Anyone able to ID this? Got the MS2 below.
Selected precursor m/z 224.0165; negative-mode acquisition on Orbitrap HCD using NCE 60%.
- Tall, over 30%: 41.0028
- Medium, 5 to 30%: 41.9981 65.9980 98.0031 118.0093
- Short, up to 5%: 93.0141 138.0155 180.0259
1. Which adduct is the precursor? [M-H]-
2. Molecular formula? C10H5F2NO3
3. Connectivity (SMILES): O=C(O)c1cc(-c2cc(F)ccc2F)no1
